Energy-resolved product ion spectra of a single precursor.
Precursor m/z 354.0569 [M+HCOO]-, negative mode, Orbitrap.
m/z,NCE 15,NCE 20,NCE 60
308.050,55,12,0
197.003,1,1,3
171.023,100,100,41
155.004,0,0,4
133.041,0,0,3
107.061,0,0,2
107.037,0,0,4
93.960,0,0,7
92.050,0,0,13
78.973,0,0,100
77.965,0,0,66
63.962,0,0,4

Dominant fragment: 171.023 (C6H7N2O2S-) at low energy, 78.973 (HNO2S-) at high energy.
Question: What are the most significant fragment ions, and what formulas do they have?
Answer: 308.050 C13H11FN3O3S-; 171.023 C6H7N2O2S-; 92.050 C6H6N-; 78.973 HNO2S-; 77.965 NO2S-
Question: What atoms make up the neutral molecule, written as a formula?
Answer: C13H12FN3O3S
Question: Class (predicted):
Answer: Benzenoids > Benzene and substituted derivatives > Benzenesulfonamides
Question: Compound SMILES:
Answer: NS(=O)(=O)c1ccc(NC(=O)Nc2ccc(F)cc2)cc1
